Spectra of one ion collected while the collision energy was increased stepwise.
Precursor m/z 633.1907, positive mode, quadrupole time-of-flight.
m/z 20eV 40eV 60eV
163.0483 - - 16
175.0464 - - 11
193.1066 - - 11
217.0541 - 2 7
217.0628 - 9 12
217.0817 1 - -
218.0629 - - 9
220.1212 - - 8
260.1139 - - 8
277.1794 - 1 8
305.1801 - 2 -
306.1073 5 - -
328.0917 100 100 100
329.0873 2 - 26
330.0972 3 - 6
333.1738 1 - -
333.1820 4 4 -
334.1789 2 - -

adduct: [2M+Na]+
formula: C14H15N3O5
smiles: CC(OC(=O)CCn1c(=O)[nH]c(=O)c2ccccc21)C(N)=O
